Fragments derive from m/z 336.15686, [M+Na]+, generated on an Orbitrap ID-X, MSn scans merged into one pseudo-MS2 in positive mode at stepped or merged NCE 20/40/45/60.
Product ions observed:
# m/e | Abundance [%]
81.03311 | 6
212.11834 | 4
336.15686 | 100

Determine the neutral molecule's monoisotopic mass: 313.1678. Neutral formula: C19H23NO3. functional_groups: amide, benzene ring. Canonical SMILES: CCN(CC)C(=O)c1ccccc1OCCOc1ccccc1.
